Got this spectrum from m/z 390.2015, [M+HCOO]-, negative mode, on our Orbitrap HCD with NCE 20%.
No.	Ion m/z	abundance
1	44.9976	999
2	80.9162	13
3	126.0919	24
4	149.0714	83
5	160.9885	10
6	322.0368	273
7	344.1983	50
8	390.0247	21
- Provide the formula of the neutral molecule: C19H27N3O3
- Fragmentation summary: 149.0714 C8H9N2O-
- Ring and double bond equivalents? 8
- Elucidated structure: Cc1cnc2c(c1)N(C(=O)CC(C)NC(=O)C1CCCCC1)CCO2
